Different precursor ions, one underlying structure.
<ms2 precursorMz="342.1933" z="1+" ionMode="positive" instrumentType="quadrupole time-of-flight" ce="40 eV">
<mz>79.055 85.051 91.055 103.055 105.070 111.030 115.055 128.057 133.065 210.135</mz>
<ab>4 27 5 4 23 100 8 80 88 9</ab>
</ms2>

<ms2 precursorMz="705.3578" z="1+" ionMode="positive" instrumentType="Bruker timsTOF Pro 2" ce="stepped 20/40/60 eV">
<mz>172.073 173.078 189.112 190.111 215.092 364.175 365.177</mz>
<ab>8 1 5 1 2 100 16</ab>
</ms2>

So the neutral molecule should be 341.1860 from 342.1933 as [M+H]+; 341.1843 from 705.3578 as [2M+Na]+.
Q: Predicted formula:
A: C18H23N5O2
Q: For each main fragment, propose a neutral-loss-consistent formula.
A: from the [2M+Na]+ precursor, 364.175 C18H23N5NaO2+, 189.112 C8H14N4Na+, 172.073 C9H11NNaO+
Q: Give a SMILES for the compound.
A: O=C(Nc1ncn(C2CCCCC2)n1)NC1c2ccccc2CC1O
